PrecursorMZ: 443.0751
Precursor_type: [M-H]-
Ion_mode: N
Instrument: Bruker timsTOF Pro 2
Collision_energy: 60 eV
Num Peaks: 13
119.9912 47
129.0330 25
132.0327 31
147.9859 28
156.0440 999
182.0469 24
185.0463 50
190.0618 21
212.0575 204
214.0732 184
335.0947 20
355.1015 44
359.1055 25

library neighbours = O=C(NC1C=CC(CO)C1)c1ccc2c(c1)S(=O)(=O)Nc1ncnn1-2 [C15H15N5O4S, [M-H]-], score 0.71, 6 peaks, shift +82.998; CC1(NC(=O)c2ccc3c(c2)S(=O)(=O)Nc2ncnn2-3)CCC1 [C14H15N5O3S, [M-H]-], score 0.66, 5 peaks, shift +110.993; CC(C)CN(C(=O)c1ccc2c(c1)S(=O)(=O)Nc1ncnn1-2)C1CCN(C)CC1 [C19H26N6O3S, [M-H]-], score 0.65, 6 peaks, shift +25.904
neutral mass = 444.0828
formula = C16H15F3N6O4S
fragments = 214.0732 C10H8N5O-; 212.0575 C10H6N5O-
smiles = O=S1(=O)Nc2ncnn2-c2ccc(C(=O)N(C)C3CCN(CC(F)(F)F)C3=O)cc21
